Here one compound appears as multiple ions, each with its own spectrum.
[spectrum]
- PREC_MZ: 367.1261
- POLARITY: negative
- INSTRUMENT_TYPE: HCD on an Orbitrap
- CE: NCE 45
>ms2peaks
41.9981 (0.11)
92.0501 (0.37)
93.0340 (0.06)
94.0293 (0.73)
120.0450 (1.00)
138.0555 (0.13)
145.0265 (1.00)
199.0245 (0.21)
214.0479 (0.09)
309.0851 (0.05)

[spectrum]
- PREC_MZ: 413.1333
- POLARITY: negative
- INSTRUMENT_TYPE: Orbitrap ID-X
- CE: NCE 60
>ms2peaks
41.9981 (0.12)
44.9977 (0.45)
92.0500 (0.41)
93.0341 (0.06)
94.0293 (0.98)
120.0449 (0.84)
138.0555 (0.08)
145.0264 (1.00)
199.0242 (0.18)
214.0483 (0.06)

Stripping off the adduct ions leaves 368.1334 from 367.1261 as [M-H]-, 368.1351 from 413.1333 as [M+HCOO]-.
formula	C18H19F3N2O3
fragments	from the [M-H]- precursor, 199.0245 C9H4F3NO-, 145.0265 C7H4F3-, 120.0450 C7H6NO-, 94.0293 C5H4NO-, 92.0501 C6H6N-
smiles	COCCn1cc(C(=O)NC(C)c2cccc(C(F)(F)F)c2)ccc1=O
